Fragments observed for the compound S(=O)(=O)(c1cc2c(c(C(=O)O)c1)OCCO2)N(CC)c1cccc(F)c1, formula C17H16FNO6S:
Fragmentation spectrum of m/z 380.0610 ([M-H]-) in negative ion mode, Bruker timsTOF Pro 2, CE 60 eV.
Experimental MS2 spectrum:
strong (>30%): 138.073 [C8H9FN-] 136.057 [C8H7FN-] 110.042 [C6H5FN-]
medium (5-30%): 95.031 [C6H4F-]
weak (<5%): 122.041 [C7H5FN-]
Collision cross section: 187.1
